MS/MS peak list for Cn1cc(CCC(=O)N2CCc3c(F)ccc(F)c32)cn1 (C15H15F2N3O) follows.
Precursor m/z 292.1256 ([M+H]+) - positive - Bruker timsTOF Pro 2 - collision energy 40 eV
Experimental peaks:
MZ | 95.061 | 156.062
rel. int. | 100 | 7
